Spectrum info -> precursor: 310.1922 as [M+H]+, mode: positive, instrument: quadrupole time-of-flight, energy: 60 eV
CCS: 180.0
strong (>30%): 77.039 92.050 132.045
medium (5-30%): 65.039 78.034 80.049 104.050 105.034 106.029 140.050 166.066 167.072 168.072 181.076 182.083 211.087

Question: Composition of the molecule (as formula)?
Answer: C19H23N3O
Question: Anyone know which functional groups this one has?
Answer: amide; aniline nitrogen; benzene ring; pyridine
Question: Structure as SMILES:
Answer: CN(C(=O)c1ccccc1NCc1cccnc1)C1CCCC1
